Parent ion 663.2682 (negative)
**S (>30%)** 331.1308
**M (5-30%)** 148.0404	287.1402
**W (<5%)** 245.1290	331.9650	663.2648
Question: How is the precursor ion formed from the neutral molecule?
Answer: [2M-H]-
Question: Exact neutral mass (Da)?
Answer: 332.1372
Question: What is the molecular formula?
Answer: C17H20N2O5
Question: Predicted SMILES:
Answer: CC1CCC(NC(=O)c2ccc3c(c2)NC(=O)CO3)(C(=O)O)CC1
Question: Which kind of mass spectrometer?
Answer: Bruker timsTOF Pro 2
Question: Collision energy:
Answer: 20/40/60 eV combined
Question: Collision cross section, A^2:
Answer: 255.7
